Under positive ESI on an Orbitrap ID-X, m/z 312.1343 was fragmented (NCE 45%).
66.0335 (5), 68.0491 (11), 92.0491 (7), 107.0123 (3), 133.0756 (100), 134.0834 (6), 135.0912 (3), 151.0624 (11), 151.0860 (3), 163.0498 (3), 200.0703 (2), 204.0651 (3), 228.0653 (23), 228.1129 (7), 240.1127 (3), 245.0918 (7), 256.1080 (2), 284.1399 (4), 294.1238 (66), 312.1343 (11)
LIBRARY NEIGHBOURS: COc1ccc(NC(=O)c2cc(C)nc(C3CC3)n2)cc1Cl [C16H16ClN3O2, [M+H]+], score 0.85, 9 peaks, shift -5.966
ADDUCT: [M+H]+
NEUTRAL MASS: 311.1270
CANDIDATE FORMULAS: C17H17N3O3 (+0.1 ppm), C13H21F3NO2P (+2.6 ppm), C11H18N7O2P (+3.4 ppm); 17 CHNOPSFCl formulas within 5 ppm
FORMULA: C17H17N3O3
NEUTRAL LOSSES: H2O (water) to 294.1238
SMILES: c12ccc(NC(=O)c3cc(C)nc(C4CC4)n3)cc1OCCO2
